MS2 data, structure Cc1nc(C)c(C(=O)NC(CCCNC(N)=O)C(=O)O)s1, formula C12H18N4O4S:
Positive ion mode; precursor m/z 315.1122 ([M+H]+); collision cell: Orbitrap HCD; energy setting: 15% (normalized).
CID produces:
| m/z | rel. int. | ion |
|---|---|---|
| 70.0647 | 34 | C4H8N+ |
| 113.0705 | 78 | C5H9N2O+ |
| 140.0160 | 742 | C6H6NOS+ |
| 158.0265 | 109 |  |
| 254.0951 | 77 | C11H16N3O2S+ |
| 280.0747 | 26 | C12H14N3O3S+ |
| 298.0852 | 999 | C12H16N3O4S+ |
| 315.1119 | 28 | C12H19N4O4S+ |
